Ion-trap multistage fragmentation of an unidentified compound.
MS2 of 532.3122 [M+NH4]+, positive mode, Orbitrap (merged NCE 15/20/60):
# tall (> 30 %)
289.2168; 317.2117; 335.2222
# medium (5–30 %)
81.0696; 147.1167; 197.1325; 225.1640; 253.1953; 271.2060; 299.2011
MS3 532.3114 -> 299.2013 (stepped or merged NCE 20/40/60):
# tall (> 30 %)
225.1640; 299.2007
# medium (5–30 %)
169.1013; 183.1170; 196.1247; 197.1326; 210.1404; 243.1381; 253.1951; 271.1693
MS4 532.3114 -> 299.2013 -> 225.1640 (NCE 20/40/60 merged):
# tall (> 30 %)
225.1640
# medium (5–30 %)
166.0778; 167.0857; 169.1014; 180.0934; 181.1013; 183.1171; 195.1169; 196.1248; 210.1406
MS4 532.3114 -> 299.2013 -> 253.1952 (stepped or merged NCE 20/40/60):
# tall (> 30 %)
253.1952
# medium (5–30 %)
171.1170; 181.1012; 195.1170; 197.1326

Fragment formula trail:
C26H46NO10+ -(C6H19NO8)-> C20H27O2+ -(C3H6O2)-> C17H21+
C26H46NO10+ -(C6H19NO8)-> C20H27O2+ -(CH2O2)-> C19H25+
Q: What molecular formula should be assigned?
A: C26H42O10
Q: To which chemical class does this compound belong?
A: Lipids and lipid-like molecules > Fatty Acyls > Fatty acyl glycosides
Q: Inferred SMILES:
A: CC1(CCOC2OC(CO)C(O)C(O)C2O)CCC23OC2(C1)C(O)CC1C(C)(C(=O)O)CCCC13C
